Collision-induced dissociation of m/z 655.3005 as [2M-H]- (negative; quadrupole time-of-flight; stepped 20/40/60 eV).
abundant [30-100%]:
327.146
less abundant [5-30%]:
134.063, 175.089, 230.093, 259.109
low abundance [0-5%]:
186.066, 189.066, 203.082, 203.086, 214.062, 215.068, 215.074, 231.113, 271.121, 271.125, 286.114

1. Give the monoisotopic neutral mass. 328.1535
2. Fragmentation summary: 327.146 C17H19N4O3-, 175.089 C10H11N2O-
3. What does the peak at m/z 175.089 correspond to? C10H11N2O-
4. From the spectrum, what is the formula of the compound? C17H20N4O3
5. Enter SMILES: CCc1onc(C)c1NC(=O)c1cc(C(C)C)nc2onc(C)c12
6. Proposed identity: N-(5-ethyl-3-methyl-1,2-oxazol-4-yl)-3-methyl-6-(propan-2-yl)-[1,2]oxazolo[5,4-b]pyridine-4-carboxamide
